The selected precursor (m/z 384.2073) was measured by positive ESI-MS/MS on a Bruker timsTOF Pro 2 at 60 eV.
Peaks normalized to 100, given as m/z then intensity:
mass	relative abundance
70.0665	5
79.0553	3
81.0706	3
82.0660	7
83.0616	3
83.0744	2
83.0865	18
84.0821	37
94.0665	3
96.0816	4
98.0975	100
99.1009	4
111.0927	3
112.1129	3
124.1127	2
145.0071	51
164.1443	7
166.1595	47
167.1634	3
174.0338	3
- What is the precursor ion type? [M+H]+
- Which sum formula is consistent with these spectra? C17H29N5O3S
- Connectivity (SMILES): Cn1cc(S(=O)(=O)NCC(=O)NC2CCN(CC3CCCC3)CC2)cn1
- Library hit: N-[1-(cyclopentylmethyl)piperidin-4-yl]-2-(1-methyl-1H-pyrazole-4-sulfonamido)acetamide
